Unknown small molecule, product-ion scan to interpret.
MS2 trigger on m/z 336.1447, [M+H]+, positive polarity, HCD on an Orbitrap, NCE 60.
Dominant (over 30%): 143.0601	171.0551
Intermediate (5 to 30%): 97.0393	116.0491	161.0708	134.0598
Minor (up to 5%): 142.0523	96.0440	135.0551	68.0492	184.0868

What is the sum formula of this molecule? C18H17N5O2
Detected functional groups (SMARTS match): amide; benzene ring; pyrrolidine; pyrazole; pyrimidine
Can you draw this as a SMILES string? c1ccc(-n2cccn2)cc1C(=O)N1CCC(Oc2ncccn2)C1
